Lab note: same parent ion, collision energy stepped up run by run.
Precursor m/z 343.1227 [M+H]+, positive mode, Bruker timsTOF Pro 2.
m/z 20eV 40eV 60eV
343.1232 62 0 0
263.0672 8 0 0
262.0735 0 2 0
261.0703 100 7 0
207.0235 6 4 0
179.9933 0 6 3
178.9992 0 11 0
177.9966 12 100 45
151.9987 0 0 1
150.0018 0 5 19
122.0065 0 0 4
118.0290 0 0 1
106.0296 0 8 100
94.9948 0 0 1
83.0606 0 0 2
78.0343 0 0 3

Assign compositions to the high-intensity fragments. 261.0703 C13H13N2O2S+; 177.9966 C8H4NO2S+; 150.0018 C7H4NOS+
Give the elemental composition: C17H18N4O2S
Structural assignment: Cc1nccn1C1CCCN(C(=O)c2csc(-c3ccco3)n2)C1
